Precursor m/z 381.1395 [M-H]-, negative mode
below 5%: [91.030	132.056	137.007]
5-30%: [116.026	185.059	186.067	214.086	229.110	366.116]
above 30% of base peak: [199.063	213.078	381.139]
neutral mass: 382.1463
formula: C20H22N4O2S
fragments: 366.116 C19H18N4O2S-; 229.110 C12H13N4O-; 213.078 C11H9N4O-; 199.063 C10H7N4O-; 186.067 C10H8N3O-; 91.030 C5H3N2-
smiles: COc1cc(CN(C)c2ccc(-c3nc(C)cc(=O)[nH]3)cn2)ccc1SC
instrument: Bruker timsTOF Pro 2
collision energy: stepped 20/40/60 eV
ccs: 203.8
